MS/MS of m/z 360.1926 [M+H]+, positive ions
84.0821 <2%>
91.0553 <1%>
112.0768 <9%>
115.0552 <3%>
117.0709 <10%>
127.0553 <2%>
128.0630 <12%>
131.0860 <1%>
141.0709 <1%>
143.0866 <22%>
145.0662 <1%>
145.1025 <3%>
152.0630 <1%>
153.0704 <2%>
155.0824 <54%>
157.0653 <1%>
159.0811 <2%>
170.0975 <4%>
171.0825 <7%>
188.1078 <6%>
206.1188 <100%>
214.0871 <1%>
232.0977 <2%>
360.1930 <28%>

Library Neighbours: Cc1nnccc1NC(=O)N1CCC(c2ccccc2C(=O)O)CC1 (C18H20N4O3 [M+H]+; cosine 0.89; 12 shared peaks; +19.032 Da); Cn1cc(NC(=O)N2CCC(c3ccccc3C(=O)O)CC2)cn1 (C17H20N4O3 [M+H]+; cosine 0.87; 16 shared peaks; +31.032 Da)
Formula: C19H25N3O4
Groups: carboxylic acid, lactam, urea, benzene ring, piperidine
Smiles: O=C(O)c1ccccc1C1CCN(C(=O)NCC2CCCNC2=O)CC1
Name: 2-(1-{[(2-oxopiperidin-3-yl)methyl]carbamoyl}piperidin-4-yl)benzoic acid
Instrument: Bruker timsTOF Pro 2
Collision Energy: 20/40/60 eV combined
Ccs: 191.8
